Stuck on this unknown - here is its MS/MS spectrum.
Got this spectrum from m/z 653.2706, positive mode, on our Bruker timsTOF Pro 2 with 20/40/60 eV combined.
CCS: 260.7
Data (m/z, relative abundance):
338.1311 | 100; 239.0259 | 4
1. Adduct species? [2M+Na]+
2. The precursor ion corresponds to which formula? C34H42N6NaO2S2+
3. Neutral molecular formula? C17H21N3OS
4. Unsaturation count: 9
5. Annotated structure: CC1CCCN(C(=O)Nc2ncc(Cc3ccccc3)s2)C1
